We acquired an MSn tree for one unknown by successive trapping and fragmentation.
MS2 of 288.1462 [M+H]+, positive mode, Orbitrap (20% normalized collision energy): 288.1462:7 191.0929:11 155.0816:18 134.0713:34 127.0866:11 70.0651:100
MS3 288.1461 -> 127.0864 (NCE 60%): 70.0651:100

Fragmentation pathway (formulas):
C14H18N5O2+ -(C8H7N3O)-> C6H11N2O+
- Chemical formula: C14H17N5O2
- Structural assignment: O=C(CNC(=O)C1CCCN1)Nc1ccc2cn[nH]c2c1
